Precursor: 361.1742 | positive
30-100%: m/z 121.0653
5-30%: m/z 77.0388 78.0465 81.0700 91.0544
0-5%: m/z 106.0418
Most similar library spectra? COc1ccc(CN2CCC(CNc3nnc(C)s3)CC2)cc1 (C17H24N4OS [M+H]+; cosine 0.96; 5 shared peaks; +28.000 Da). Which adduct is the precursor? [M+H]+. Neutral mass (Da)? 360.1661. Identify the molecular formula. C17H23F3N2O3. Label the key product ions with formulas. 121.0653 C8H9O+, 91.0544 C7H7+, 81.0700 C6H9+, 78.0465 C6H6+, 77.0388 C6H5+. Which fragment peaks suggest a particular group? 121.0653 = methoxybenzyl, 91.0544 = benzyl/tropylium, 77.0388 = phenyl. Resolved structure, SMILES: COc1ccc(CNC(=O)NC2CCCC(OCC(F)(F)F)C2)cc1. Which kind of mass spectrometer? Bruker timsTOF Pro 2. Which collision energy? 60 eV. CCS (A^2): 182.8.
